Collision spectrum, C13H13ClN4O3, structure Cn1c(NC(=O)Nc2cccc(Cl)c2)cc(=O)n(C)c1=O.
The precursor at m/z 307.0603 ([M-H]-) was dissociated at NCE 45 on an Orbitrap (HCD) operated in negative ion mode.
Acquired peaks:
mz,intensity
64.006,12
65.998,63
79.029,100
97.040,89
123.019,10
154.061,43
175.006,30
250.038,54
